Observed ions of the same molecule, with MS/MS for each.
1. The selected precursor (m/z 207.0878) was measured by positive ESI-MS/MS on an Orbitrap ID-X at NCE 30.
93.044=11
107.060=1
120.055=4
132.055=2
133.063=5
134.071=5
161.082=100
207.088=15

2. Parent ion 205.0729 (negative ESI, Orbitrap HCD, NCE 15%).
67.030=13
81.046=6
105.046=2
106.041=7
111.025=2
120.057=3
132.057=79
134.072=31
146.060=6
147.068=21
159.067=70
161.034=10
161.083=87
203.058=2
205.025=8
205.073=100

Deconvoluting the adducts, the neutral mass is 206.0805 from 207.0878 as [M+H]+, 206.0802 from 205.0729 as [M-H]-.
Molecular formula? C9H10N4O2. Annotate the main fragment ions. from the [M+H]+ precursor, 161.082 C8H9N4+, 93.044 C5H5N2+. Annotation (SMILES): Cn1cc(-c2ccn(CC(=O)O)n2)cn1.
